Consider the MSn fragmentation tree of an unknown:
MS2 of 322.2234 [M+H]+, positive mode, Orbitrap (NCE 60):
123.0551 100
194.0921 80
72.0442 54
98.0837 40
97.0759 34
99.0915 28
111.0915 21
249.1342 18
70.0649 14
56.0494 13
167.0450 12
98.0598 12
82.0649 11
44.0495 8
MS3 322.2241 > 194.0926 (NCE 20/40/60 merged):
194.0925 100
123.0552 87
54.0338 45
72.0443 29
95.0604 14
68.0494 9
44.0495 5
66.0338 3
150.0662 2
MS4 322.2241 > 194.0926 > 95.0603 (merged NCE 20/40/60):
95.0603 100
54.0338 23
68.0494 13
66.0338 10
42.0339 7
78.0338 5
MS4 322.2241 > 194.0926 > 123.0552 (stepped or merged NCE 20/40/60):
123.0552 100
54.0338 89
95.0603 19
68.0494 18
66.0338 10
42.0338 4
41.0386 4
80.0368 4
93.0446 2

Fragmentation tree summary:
C16H28N5O2+ -(C7H16N2)-> C9H12N3O2+ -(C4H5NO2)-> C5H7N2+
C16H28N5O2+ -(C7H16N2)-> C9H12N3O2+ -(C3H5NO)-> C6H7N2O+
{"formula": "C16H27N5O2", "smiles": "Cc1cc(C(=O)N2CCN(C)CC2)nn1CC(=O)NCC(C)C"}
